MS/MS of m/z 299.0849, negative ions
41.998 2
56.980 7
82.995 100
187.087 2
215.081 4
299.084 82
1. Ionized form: [M-H]-
2. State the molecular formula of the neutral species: C16H16N2O2S
3. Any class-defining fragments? 41.998 = cyanate
4. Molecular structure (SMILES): Cc1cc(NC(=O)c2ccsc2)ccc1N1CCCC1=O
5. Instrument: Orbitrap ID-X
6. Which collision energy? stepped or merged NCE 20/45/60
